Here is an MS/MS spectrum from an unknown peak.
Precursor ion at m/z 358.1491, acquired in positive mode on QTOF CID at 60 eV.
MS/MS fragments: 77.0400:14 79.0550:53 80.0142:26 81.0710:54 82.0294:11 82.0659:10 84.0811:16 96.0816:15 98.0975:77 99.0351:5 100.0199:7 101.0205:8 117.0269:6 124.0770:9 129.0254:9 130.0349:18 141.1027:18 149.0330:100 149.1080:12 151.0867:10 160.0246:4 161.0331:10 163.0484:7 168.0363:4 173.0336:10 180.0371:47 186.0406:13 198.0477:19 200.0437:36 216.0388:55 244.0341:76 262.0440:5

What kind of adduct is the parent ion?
[M+H]+
What's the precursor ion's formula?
C15H19F3N5O2+
List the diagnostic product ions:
84.0811 = tetrahydropyridinium (piperidine type)
Molecular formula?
C15H18F3N5O2
DBE:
8
Moieties:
amide; primary amine; piperidine; pyrazole; trifluoromethyl
Q: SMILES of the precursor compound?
NCC1CCCCN1C(=O)c1cc(Cn2ccc(C(F)(F)F)n2)on1
